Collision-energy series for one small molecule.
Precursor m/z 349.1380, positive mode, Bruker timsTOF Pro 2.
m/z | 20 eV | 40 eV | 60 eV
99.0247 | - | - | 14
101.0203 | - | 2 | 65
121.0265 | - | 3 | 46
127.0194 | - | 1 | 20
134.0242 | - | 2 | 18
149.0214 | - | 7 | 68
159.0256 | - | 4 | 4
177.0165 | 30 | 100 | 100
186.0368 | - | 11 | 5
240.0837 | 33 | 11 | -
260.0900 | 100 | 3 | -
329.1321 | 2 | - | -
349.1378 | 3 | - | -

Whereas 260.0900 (C12H13F3NO2+) is the most intense fragment under gentle conditions, 177.0165 (C7H4F3O2+) prevails under harsh ones.
ADDUCT: [M+H]+
FRAGMENTS: 260.0900 C12H13F3NO2+; 177.0165 C7H4F3O2+; 149.0214 C6H4F3O+; 134.0242 C7H4NO2+; 121.0265 C5H4F3+
FORMULA: C15H19F3N2O4
SMILES: Cc1cc(C(=O)N2CCCC(OC(=O)N(C)C)C2)c(C(F)(F)F)o1
